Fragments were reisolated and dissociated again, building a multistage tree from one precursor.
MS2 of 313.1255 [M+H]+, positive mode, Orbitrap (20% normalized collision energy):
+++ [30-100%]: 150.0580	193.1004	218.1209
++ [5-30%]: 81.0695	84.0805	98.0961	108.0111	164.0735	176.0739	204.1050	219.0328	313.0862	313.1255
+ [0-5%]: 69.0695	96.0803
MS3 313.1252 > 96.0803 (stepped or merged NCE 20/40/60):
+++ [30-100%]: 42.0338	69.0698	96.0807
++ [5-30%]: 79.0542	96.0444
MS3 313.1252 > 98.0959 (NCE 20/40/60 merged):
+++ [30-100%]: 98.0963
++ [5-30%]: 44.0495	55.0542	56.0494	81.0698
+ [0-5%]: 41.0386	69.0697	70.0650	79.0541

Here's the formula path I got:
C11H25N2O4S2+ -(C5H15NO4S2)-> C6H10N+
C11H25N2O4S2+ -(C5H13NO4S2)-> C6H12N+
{"formula": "C11H24N2O4S2", "smiles": "CCCCS(=O)(=O)N1CCCCC1CNS(C)(=O)=O"}
